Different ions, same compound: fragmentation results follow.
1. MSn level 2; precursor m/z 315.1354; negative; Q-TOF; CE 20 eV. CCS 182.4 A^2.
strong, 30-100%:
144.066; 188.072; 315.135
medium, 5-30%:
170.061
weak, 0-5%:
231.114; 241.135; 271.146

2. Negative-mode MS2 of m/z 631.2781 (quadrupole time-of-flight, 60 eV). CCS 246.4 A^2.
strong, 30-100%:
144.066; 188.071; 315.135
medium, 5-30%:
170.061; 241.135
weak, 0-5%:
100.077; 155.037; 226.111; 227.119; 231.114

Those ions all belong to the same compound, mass 316.1427 from 315.1354 as [M-H]-; 316.1427 from 631.2781 as [2M-H]-.
Elemental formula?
C17H20N2O4
Assign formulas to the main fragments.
from the [M-H]- precursor, 231.114 C13H15N2O2-, 170.061 C11H8NO-, 144.066 C6H10NO3-
Write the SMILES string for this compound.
Cn1cc(CC(=O)N2CCOC(CC(=O)O)C2)c2ccccc21
